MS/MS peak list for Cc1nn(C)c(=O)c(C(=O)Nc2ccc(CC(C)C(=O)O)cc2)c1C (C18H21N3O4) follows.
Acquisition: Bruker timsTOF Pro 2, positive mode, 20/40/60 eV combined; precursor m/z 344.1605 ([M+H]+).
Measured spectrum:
165.067 999 C8H9N2O2+
326.151 772 C18H20N3O3+
136.040 292 C7H6NO2+
252.114 260 C15H14N3O+
344.162 226 C18H22N3O4+
183.078 174
106.066 104 C7H8N+
108.046 102 C6H6NO+
137.072 79 C7H9N2O+
270.124 58 C15H16N3O2+
80.051 45
